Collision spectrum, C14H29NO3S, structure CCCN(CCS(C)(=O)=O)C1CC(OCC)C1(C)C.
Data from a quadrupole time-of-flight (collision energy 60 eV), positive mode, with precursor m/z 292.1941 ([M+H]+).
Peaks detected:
strong (>30%): 79.054 [C6H7+] 81.070 [C6H9+]
medium (5-30%): 65.039 [C5H5+] 77.038 [C6H5+] 91.055 [C7H7+] 121.062 [C8H9O+] 121.071 163.007
weak (<5%): 93.072 100.113 [C6H14N+] 107.051 118.062
CCS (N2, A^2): 167.0
